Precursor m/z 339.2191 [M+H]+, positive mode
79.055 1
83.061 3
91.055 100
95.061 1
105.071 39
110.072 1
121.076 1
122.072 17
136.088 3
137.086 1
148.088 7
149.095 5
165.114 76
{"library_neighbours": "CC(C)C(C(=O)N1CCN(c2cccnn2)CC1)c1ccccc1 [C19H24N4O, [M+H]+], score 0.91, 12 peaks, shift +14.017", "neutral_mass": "338.2107", "formula": "C20H26N4O", "precursor_ion": "C20H27N4O+", "fragments": "165.114 C8H13N4+; 148.088 C8H10N3+; 122.072 C6H8N3+; 105.071 C8H9+; 91.055 C7H7+", "rdbe": "10", "smiles": "CC(C)C(Cc1ccccc1)C(=O)N1CCN(c2cccnn2)CC1", "name": "2-benzyl-3-methyl-1-[4-(pyridazin-3-yl)piperazin-1-yl]butan-1-one", "instrument": "Bruker timsTOF Pro 2", "collision_energy": "40 eV", "ccs": "178.4"}
